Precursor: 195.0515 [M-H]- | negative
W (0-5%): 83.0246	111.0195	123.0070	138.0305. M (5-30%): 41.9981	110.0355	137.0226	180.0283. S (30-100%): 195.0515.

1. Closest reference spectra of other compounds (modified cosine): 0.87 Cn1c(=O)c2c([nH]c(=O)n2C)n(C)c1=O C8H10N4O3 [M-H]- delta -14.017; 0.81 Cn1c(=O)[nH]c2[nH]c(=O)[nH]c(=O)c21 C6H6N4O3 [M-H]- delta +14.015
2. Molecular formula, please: C7H8N4O3
3. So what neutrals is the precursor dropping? CH3 (a methyl radical) to 180.0283
4. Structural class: Organoheterocyclic compounds > Imidazopyrimidines > Purines and purine derivatives
5. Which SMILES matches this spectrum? Cn1c(=O)c2[nH]c(=O)[nH]c2n(C)c1=O
6. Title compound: 1,3-Dimethyluric acid
7. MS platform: Orbitrap ID-X
8. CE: stepped or merged NCE 20/45/60
